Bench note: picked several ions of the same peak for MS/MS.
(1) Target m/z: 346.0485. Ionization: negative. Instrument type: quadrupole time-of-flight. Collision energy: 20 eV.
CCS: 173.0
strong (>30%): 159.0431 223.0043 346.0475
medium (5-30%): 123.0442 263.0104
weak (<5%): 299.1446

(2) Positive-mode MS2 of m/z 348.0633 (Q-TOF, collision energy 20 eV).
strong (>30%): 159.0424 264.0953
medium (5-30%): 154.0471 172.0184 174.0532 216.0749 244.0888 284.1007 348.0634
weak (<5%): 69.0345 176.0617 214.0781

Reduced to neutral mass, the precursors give 347.0558 from 346.0485 as [M-H]-, 347.0560 from 348.0633 as [M+H]+.
1. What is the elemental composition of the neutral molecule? C13H12F3N3O3S
2. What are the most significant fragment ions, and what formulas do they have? from the [M+H]+ precursor, 159.0424 C8H6F3+
3. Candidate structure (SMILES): o1nc(NS(=O)(=O)Cc2ccccc2C(F)(F)F)nc1C1CC1
